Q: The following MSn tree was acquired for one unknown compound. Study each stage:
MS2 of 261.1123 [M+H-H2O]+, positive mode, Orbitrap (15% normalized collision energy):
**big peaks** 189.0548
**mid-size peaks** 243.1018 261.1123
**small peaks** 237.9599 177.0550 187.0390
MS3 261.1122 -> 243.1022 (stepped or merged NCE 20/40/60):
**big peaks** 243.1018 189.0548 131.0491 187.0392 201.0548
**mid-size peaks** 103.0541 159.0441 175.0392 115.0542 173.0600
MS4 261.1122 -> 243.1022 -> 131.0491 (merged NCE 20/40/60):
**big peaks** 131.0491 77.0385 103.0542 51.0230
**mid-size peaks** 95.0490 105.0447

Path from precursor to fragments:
C15H17O4+ -(H2O)-> C15H15O3+ -(C6H8O2)-> C9H7O+
Formula: C15H18O5
Class: Phenylpropanoids and polyketides > Coumarins and derivatives
Np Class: Shikimates and Phenylpropanoids > Coumarins
Smiles: COc1ccc2ccc(=O)oc2c1CC(O)C(C)(C)O
Name: Meranzin
